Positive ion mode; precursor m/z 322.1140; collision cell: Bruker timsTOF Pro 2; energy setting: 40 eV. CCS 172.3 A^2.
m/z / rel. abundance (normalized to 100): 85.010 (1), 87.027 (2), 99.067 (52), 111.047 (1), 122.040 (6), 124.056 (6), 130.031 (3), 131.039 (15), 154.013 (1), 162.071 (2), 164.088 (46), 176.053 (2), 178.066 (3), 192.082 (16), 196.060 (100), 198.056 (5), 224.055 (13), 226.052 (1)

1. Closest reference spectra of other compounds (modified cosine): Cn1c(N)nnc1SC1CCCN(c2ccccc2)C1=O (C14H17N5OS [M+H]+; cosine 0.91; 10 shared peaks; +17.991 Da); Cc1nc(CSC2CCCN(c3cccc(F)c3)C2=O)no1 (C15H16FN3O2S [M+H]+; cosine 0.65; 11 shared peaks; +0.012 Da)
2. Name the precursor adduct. [M+H]+
3. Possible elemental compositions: C9H20FNO10 (-1.2 ppm), C14H16FN5OS (+2.4 ppm), C8H16ClF4N7 (-7.7 ppm), C15H17FN3O2P (+7.7 ppm), C14H13F2N5O2 (+9.3 ppm); 49 CHNOPSFCl formulas within 10 ppm
4. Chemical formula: C14H16FN5OS
5. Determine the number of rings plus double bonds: 9
6. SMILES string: Cn1c(N)nnc1SC1CCCN(c2ccccc2F)C1=O
